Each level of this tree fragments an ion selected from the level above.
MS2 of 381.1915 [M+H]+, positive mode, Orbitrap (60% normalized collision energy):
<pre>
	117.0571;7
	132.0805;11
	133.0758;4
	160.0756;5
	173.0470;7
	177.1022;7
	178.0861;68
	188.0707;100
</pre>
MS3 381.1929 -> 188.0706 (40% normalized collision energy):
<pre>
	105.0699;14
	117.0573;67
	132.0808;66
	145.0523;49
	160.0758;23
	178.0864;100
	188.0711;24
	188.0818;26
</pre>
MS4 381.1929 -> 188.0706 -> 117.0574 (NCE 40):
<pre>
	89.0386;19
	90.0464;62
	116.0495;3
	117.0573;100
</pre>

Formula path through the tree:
C21H25N4O3+ -(C10H15N3O)-> C11H10NO2+ -(C3H3O2)-> C8H7N+
Formula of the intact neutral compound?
C21H24N4O3
Candidate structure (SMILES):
CC1(C)C(=O)Nc2cc(C(=O)NCc3cccc(N4CCOCC4)n3)ccc21
